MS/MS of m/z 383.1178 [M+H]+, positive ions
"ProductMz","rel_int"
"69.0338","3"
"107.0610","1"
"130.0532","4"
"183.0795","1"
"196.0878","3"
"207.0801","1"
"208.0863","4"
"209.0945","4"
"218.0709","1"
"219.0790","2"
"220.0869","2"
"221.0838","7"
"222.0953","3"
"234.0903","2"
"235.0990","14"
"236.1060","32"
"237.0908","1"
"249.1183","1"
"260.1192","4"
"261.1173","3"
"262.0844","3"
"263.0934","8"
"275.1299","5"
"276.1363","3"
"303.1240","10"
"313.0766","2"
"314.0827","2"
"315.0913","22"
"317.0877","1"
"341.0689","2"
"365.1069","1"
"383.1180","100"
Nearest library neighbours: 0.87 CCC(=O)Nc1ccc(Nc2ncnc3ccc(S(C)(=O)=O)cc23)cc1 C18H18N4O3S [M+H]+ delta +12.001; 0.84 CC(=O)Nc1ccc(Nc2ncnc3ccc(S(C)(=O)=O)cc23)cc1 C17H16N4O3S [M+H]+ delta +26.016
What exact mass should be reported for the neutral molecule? 382.1100
Formulas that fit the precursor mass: C19H18N4O3S (+1.5 ppm), C17H20FN2O5P (+3.0 ppm), C10H25Cl2FN6O2S (-4.1 ppm), C18H21Cl2FN4 (-5.8 ppm); 152 CHNOPSFCl formulas within 10 ppm
Predicted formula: C19H18N4O3S
Precursor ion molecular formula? C19H19N4O3S+
Major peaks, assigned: 315.0913 C15H15N4O2S+, 303.1240 C18H15N4O+, 275.1299 C17H15N4+, 263.0934 C15H11N4O+, 235.0990 C14H11N4+
Degree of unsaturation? 13
Putative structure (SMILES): CS(=O)(=O)c1ccc2ncnc(Nc3ccc(NC(=O)C4CC4)cc3)c2c1
Instrument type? Bruker timsTOF Pro 2
Collision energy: stepped 20/40/60 eV
CCS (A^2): 205.3
